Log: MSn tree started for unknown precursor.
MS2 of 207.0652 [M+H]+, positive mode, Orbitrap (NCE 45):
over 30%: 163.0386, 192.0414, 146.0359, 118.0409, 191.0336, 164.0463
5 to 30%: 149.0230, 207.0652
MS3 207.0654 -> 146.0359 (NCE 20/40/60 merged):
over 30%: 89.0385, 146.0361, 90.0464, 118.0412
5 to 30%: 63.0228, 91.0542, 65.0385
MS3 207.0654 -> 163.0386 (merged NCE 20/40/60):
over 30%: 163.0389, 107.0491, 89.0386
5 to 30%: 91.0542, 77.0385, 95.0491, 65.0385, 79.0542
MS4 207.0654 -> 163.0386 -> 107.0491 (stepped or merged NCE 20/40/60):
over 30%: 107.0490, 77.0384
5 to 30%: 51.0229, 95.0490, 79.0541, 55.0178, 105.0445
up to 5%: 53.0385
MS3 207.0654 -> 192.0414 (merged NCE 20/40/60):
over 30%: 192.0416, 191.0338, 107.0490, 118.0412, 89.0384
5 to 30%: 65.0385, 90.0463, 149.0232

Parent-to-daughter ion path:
C11H11O4+ -(C2H5O2)-> C9H6O2+
C11H11O4+ -(C2H4O)-> C9H7O3+ -(C2O2)-> C7H7O+
C11H11O4+ -(CH3)-> C10H8O4+
- Empirical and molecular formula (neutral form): C11H10O4
- To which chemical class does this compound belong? Phenylpropanoids and polyketides > Coumarins and derivatives
- Top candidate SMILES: c1cc(OC)c(OC)c2oc(=O)ccc12
- Molecule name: 7,8-Dimethoxycoumarin
- Where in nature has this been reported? Citrus medica, Citrus maxima
